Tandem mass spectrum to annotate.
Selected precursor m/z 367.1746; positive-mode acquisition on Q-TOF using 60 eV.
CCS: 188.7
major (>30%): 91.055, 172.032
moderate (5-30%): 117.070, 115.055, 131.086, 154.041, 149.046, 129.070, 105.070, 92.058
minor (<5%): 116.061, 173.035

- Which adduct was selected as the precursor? [M+H]+
- What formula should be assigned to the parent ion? C18H22F3N4O+
- Any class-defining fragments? 91.055 = benzyl/tropylium
- Top-ranked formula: C18H21F3N4O
- Rings/DBs: 9
- Inferred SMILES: Cn1cc(NC(=O)N2CCC(Cc3ccccc3)CC2)c(C(F)(F)F)n1
- Can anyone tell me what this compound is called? 4-benzyl-N-[1-methyl-3-(trifluoromethyl)-1H-pyrazol-4-yl]piperidine-1-carboxamide
